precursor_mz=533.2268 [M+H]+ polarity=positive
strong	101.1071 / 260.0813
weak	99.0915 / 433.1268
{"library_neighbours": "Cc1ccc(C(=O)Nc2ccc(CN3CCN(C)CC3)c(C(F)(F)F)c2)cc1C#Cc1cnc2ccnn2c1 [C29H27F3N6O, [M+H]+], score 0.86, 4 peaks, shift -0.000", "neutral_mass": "532.2198", "formula": "C29H27F3N6O", "groups": "amide; tertiary amine; benzene ring; piperazine; imidazole; trifluoromethyl; alkyne", "smiles": "Cc1ccc(C(=O)Nc2ccc(CN3CCN(C)CC3)c(C(F)(F)F)c2)cc1C#Cc1cnc2cccnn12", "name": "Ponatinib", "instrument": "Orbitrap ID-X", "collision_energy": "NCE 30"}
